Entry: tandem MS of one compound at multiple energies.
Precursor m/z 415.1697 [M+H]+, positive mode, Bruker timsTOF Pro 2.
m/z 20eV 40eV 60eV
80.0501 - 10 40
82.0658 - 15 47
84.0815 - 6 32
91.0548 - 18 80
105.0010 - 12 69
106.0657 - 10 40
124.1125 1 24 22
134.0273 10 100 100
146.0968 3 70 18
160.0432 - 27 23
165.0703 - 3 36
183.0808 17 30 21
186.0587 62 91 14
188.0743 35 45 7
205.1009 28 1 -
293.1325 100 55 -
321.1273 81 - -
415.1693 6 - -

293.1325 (C15H21N2O2S+) is most intense at low collision energy but is overtaken by 134.0273 (C4H8NO2S+) at high collision energy.
- What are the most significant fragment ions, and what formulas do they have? 321.1273 C16H21N2O3S+; 293.1325 C15H21N2O2S+; 188.0743 C8H14NO2S+; 186.0587 C8H12NO2S+; 183.0808 C13H11O+; 165.0703 C13H9+; 160.0432 C6H10NO2S+; 146.0968 C10H12N+
- Molecular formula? C22H26N2O4S
- Identify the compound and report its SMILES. C1(NC(=O)C(Oc2ccccc2)c2ccccc2)CCN(S(=O)(=O)C2CC2)CC1
